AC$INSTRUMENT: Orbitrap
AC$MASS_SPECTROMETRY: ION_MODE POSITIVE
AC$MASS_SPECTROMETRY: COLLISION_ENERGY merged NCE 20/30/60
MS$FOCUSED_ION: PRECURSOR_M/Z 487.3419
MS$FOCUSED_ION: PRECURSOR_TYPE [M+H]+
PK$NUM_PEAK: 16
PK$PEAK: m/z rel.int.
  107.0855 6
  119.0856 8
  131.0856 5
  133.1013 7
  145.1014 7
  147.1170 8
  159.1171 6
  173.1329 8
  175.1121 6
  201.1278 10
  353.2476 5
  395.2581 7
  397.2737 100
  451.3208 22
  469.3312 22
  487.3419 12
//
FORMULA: C30H46O5
SMILES: C(C)(C)(O)C(O)C(O)CC(C)C1=C2C=CC3C4(C)CCC(=O)C(C)(C)C4CCC3(C)C2(C)CC1=O
NAME: 11-Anhydro-16-oxoalisol A
